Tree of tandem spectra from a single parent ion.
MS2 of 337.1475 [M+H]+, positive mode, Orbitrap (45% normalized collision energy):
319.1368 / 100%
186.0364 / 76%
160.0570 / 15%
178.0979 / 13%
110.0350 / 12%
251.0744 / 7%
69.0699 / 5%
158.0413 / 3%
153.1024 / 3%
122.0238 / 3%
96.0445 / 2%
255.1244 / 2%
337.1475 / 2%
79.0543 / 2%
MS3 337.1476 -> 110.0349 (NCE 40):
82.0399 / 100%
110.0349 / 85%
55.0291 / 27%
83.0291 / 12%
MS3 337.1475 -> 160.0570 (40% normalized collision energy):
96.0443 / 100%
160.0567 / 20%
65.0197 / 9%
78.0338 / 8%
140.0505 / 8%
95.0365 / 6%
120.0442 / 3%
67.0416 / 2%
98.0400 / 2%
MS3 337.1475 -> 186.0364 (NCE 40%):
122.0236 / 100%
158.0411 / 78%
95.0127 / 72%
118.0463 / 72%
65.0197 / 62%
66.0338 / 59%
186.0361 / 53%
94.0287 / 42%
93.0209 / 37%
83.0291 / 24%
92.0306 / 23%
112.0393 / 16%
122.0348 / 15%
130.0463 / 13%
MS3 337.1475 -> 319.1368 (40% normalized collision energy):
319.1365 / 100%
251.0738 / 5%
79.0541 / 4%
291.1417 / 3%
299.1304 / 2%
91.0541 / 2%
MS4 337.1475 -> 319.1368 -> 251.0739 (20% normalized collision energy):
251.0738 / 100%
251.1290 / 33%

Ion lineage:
C16H19F2N4O2+ -(C12H15F2NO)-> C4H4N3O+
C16H19F2N4O2+ -(C9H11N3O)-> C7H8F2NO+
C16H19F2N4O2+ -(C8H13N3)-> C8H6F2NO2+
C16H19F2N4O2+ -(H2O)-> C16H17F2N4O+ -(C5H8)-> C11H9F2N4O+
What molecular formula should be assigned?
C16H18F2N4O2
Annotated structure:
O=C(Nc1cc(C2CCCC2)[nH]n1)c1ccc(OCC(F)F)nc1
